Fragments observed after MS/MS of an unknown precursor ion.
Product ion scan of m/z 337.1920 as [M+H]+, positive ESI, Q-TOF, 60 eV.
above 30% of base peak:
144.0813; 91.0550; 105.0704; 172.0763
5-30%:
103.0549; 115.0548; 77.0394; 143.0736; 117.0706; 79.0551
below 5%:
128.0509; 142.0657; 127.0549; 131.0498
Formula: C21H24N2O2
Smiles: CN(Cc1cc2ccccc2n(C)c1=O)C(CCO)c1ccccc1
